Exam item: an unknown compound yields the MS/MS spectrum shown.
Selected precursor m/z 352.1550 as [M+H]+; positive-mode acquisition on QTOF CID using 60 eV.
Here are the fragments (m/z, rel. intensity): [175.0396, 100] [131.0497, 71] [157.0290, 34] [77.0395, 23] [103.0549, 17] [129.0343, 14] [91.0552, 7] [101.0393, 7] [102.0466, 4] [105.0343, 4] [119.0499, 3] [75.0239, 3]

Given [M+H]+, one obtains M = 352.1550 - 1.0073 = 351.1477 Da.
Filtering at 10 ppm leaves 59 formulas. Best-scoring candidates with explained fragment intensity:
C14H21N7O2S -0.1 ppm, 100%
C18H22FNO5 -1.4 ppm, 100%
C21H21NO4 +1.9 ppm, 100%
C16H22ClN5O2 +4.3 ppm, 100%
C15H22N5O3P +4.8 ppm, 100%
Candidate C21H21NO4 preferred (+1.9 ppm, RDBE 12); candidates such as C14H21N7O2S achieve the same coverage only with more heteroatom kinds.
Consistent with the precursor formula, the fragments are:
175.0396 C10H7O3+, loss of C11H15NO
157.0290 C10H5O2+, loss of C11H17NO2
131.0497 C9H7O+, loss of C12H15NO3
129.0343 C9H5O+, loss of C12H17NO3
103.0549 C8H7+, loss of C13H15NO4
91.0552 C7H7+, loss of C14H15NO4; benzyl/tropylium
77.0395 C6H5+, loss of C15H17NO4; phenyl
For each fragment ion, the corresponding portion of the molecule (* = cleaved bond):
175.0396 *Cc1ccc2oc(C(=O)O)cc2c1
157.0290 *Cc1ccc2oc(C(*)=O)cc2c1
131.0497 *Cc1ccc2oc(*)cc2c1
129.0343 *Cc1ccc2oc(*)cc2c1
Annotation: CC1COC(c2ccccc2)CN1Cc1ccc2oc(C(=O)O)cc2c1, C21H21NO4
Mirror-image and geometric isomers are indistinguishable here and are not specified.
